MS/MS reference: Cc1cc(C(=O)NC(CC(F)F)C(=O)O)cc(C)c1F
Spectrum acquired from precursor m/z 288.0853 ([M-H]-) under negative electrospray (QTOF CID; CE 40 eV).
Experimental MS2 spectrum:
{"mz": [80.0138,103.0557,123.0616,147.0621,148.0568,149.0770,158.0603,166.0668,174.0720,175.0569,176.0863,177.0596,177.0716,178.0676,184.0763,192.0837,202.0665,204.0838,220.0774,224.0899],
 "intensity": [5.6,5.1,100.0,34.6,50.5,39.2,15.0,23.7,5.6,33.6,9.3,11.1,36.6,59.1,8.6,7.0,25.8,47.6,61.5,12.7],
 "annotation": ["","C8H7-","C8H8F-","","C9H7FN-","","C10H8NO-","C9H9FNO-","C11H9FN-","C11H8FO-","C11H11FN-","C10H8FNO-","C11H10FO-","C10H9FNO-","","","C12H9FNO-","","C12H11FNO2-",""]}
CCS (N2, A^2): 167.6
